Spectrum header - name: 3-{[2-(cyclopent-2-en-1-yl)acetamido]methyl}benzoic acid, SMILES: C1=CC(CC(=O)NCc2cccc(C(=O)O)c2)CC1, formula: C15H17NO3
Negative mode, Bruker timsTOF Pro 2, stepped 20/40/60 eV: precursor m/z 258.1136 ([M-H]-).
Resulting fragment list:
104.051:5 124.077:30 132.045:3 148.076:62 214.124:100 258.114:89
Collision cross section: 169.7
